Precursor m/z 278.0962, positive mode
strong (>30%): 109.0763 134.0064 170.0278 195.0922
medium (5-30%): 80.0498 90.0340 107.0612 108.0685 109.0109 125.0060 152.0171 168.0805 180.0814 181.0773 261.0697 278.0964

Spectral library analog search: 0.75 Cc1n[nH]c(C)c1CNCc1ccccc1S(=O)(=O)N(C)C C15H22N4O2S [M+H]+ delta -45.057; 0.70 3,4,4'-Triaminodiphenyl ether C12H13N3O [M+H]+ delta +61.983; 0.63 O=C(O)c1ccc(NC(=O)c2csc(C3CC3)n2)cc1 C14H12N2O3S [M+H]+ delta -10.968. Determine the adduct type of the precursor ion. [M+H]+. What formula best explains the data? C13H15N3O2S. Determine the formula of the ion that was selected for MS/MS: C13H16N3O2S+. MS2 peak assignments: 261.0697 C13H13N2O2S+, 170.0278 C7H8NO2S+, 109.0763 C6H9N2+, 109.0109 C6H5S+, 108.0685 C6H8N2+. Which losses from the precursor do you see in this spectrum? H3N (ammonia) to 261.0697. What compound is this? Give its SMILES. Cc1ccncc1NS(=O)(=O)c1ccccc1CN. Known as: 2-(aminomethyl)-N-(4-methylpyridin-3-yl)benzene-1-sulfonamide. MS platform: Bruker timsTOF Pro 2. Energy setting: stepped 20/40/60 eV. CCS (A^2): 159.2.
